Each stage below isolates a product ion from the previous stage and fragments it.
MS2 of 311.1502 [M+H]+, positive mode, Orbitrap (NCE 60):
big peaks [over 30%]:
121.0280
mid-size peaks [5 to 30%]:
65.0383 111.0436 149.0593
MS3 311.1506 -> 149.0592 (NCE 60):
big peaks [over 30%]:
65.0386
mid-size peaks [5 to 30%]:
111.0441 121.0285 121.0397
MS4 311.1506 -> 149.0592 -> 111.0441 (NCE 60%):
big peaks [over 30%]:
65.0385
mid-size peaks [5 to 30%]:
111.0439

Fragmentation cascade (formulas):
C17H19N4O2+ -(C8H10N4)-> C9H9O2+ -(C3H2)-> C6H7O2+
Write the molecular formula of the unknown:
C17H18N4O2
SMILES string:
CCOc1ccc(C(=O)Nc2nc3cccnc3n2CC)cc1
